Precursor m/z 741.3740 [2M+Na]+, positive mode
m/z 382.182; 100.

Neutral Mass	359.1919
Formula	C21H29NO2S
Fragments	382.182 C21H29NNaO2S+
Instrument	Bruker timsTOF Pro 2
Collision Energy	20 eV
Ccs	260.4
